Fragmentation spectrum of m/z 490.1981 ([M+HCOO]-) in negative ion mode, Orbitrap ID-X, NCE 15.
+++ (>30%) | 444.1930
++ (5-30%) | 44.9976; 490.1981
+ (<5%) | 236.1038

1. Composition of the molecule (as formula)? C26H27N3O4
2. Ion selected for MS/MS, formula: C27H28N3O6-
3. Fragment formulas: 444.1930 C26H26N3O4-, 236.1038 C11H14N3O3-
4. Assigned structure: COc1cn2c(cc1=O)C(=O)N(CCNC(=O)CC(c1ccccc1)c1ccccc1)CC2
